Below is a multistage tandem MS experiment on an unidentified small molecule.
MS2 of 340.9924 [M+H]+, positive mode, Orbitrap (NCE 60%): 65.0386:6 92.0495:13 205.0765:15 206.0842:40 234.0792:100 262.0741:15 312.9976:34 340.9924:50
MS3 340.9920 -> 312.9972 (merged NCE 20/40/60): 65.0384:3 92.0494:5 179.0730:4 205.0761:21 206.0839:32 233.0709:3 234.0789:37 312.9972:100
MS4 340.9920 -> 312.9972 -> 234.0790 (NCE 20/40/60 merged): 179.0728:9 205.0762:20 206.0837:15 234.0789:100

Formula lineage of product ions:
C16H10BrN2O2+ -(CO)-> C15H10BrN2O+ -(Br)-> C15H10N2O+
FORMULA	C16H9BrN2O2
SMILES	O=c1oc2ccc(Br)cc2cc1-c1nc2ccccc2[nH]1
